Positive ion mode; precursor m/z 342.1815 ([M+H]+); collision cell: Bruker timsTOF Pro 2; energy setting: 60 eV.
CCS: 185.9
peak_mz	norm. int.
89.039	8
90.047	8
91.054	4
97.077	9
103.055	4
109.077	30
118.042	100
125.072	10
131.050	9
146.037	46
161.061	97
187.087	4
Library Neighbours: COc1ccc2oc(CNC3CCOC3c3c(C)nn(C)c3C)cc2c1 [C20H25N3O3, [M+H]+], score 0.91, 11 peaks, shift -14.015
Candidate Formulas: C19H23N3O3 (+0.8 ppm), C16H27ClF3NO (+2.6 ppm), C9H21F6N7 (-6.0 ppm), C14H29FNO5P (-7.4 ppm), C7H20F5N9O (+9.2 ppm); 42 CHNOPSFCl formulas within 10 ppm
Formula: C19H23N3O3
Fragments: 161.061 C10H9O2+; 131.050 C9H7O+; 125.072 C6H9N2O+; 109.077 C6H9N2+; 103.055 C8H7+; 97.077 C5H9N2+; 90.047 C7H6+; 89.039 C7H5+
Smiles: COc1ccc2oc(CNC3CCOC3c3cn(C)nc3C)cc2c1
